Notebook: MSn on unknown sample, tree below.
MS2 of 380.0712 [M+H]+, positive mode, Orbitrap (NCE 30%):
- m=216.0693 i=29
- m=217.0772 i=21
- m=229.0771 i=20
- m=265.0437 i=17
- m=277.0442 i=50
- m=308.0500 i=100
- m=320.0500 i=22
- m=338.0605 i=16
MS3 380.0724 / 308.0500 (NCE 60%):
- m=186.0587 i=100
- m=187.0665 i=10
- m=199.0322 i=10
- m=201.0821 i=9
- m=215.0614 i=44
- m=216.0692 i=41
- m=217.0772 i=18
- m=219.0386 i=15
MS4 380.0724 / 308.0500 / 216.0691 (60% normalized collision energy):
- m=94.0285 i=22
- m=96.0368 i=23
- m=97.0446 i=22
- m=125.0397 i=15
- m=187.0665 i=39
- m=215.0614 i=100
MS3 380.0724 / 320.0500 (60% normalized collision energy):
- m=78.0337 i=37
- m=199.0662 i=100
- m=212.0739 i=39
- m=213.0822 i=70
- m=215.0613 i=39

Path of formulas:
C16H15FN3O5S+, minus C3H4O2 gives C13H11FN3O3S+, minus CH2NO2S gives C12H9FN2O+
C16H15FN3O5S+, minus C2H4O2 gives C14H11FN3O3S+
{"formula": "C16H14FN3O5S", "smiles": "c1ccnc2c1S(=O)(=O)N(CC(=O)OC)C(=O)N2c1ccc(C)c(F)c1"}
